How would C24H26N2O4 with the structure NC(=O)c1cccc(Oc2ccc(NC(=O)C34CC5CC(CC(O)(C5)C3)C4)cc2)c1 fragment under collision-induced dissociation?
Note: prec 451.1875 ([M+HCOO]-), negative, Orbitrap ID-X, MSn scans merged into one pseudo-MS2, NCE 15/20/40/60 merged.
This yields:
405.1818 999
362.1756 90
285.1364 84
134.0241 288
45.0213 28
44.9977 95
41.9981 147
